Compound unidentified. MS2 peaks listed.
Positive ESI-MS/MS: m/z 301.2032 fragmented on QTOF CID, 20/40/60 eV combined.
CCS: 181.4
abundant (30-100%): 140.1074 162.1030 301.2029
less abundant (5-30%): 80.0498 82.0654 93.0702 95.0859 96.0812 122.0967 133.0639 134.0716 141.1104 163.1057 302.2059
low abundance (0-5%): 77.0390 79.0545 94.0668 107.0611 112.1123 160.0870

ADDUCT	[M+H]+
NEUTRAL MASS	300.1950
PRECURSOR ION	C17H25N4O+
FRAGMENTS	162.1030 C9H12N3+; 140.1074 C8H14NO+; 134.0716 C7H8N3+; 122.0967 C8H12N+; 96.0812 C6H10N+; 95.0859 C7H11+; 93.0702 C7H9+; 82.0654 C5H8N+
DIAGNOSTIC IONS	77.0390 = phenyl
FORMULA	C17H24N4O
RDBE	8
GROUPS	amide, secondary amine, benzene ring, piperidine, pyrazole
SMILES	CCn1ncc2ccc(NC(=O)CCC3CCNCC3)cc21
NAME	N-(1-ethyl-1H-indazol-6-yl)-3-(piperidin-4-yl)propanamide
